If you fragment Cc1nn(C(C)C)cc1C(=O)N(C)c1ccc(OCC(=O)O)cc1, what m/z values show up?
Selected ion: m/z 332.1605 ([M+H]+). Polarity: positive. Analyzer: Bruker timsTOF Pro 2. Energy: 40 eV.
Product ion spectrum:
mz	108.081	109.040	121.053	122.061	123.069	136.077	151.087	167.059	180.066	182.082	208.061	290.113
INTENSITY	13	100	5	12	15	19	5	4	70	5	6	12
ion	C7H10N+	C5H5N2O+	C7H7NO+	C7H8NO+	C7H9NO+	C8H10NO+	C8H11N2O+	-	C9H10NO3+	C9H12NO3+	C10H10NO4+	C14H16N3O4+
Ion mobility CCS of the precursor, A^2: 176.9
